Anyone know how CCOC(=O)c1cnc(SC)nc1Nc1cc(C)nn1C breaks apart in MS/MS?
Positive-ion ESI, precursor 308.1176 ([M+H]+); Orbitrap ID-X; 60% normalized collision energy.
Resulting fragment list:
m/z | 相対強度 | 帰属
----- | ----- | -----
262.0758 | 0.25 | C11H12N5OS+
247.0522 | 0.11 | 
246.0442 | 0.07 | C10H8N5OS+
233.0496 | 0.10 | C10H9N4OS+
232.0831 | 0.28 | C10H10N5O2+
229.0956 | 0.08 | 
218.0402 | 0.04 | 
216.0881 | 0.10 | C10H10N5O+
214.0723 | 1.00 | C10H8N5O+
205.0722 | 0.08 | 
201.0642 | 0.06 | C9H7N5O+
199.0490 | 0.07 | 
187.0612 | 0.09 | 
180.0765 | 0.04 | 
173.0453 | 0.07 | 
138.0658 | 0.39 | C6H8N3O+
137.0818 | 0.20 | 
53.0019 | 0.23 | C3HO+
